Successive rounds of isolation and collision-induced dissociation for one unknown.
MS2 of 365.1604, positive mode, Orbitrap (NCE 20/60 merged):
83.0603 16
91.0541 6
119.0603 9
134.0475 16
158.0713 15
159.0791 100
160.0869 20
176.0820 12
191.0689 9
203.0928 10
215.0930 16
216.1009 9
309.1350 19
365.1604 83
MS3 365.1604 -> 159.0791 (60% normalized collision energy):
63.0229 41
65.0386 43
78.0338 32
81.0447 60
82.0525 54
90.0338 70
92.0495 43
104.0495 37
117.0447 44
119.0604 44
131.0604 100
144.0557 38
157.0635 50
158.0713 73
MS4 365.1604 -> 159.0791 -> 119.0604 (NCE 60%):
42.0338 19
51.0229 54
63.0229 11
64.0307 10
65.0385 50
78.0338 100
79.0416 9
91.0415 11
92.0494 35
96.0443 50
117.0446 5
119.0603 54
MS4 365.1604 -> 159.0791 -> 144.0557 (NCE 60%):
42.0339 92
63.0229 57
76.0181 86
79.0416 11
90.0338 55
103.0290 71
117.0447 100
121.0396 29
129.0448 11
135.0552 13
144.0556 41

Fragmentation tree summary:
C20H21N4O3+ -(C11H12NO3)-> C9H9N3+ -(C2H2N)-> C7H7N2+
C20H21N4O3+ -(C11H12NO3)-> C9H9N3+ -(CH3)-> C8H6N3+
Give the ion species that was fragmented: [M+H]+. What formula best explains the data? C20H20N4O3. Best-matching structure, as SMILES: Cc1nccn1-c1ccnc(C(=O)NCCc2ccc3c(c2)OCCO3)c1. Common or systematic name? N-[2-(2,3-dihydro-1,4-benzodioxin-6-yl)ethyl]-4-(2-methyl-1H-imidazol-1-yl)pyridine-2-carboxamide.
